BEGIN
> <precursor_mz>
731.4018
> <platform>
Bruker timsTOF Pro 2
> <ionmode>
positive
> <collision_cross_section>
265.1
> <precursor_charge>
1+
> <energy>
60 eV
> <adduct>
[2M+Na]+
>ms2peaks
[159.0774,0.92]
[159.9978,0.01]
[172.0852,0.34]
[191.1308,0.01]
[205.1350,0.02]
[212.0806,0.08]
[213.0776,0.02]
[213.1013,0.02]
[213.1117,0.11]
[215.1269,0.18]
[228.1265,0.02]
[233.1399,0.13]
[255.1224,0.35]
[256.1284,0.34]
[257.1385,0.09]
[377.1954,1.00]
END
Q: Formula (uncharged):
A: C20H26N4O2
Q: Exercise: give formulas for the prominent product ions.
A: 377.1954 C20H26N4NaO2+, 255.1224 C12H16N4NaO+, 233.1399 C12H17N4O+, 215.1269 C10H16N4Na+, 212.0806 C10H11N3NaO+, 172.0852 C8H11N3Na+, 159.0774 C9H12NaO+
Q: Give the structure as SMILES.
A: Cc1cccc(C)c1OCC(=O)N1CCCC1c1ccc(N(C)C)nn1
